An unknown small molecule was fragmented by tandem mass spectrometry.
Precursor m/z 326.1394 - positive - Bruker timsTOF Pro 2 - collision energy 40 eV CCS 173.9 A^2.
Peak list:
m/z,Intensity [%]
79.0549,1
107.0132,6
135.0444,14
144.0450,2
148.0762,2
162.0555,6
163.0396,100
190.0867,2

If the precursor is [M+H]+, then M = 326.1394 - 1.0073 = 325.1321 Da.
44 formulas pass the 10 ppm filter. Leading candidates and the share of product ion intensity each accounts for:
C16H20FNO5 -1.3 ppm, 100%
C19H19NO4 +2.2 ppm, 100%
C13H20N5O3P +5.4 ppm, 100%
C12H16FN7O3 +6.9 ppm, 100%
C16H23NO4S -8.2 ppm, 100%
Fragment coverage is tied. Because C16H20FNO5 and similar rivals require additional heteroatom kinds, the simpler C19H19NO4 is chosen (+2.2 ppm; RDBE 11).
Annotated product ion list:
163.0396 C9H7O3+, loss of C10H13NO
162.0555 C9H8NO2+, loss of C10H12O2
135.0444 C8H7O2+, loss of C11H13NO2
107.0132 C6H3O2+, loss of C13H17NO2
Top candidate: 1-(2,3-dihydro-1,4-benzodioxine-6-carbonyl)-4-methyl-1,2,3,4-tetrahydroquinolin-8-ol, C19H19NO4, SMILES N1(C(=O)c2ccc3c(c2)OCCO3)CCC(C)c2cccc(O)c21
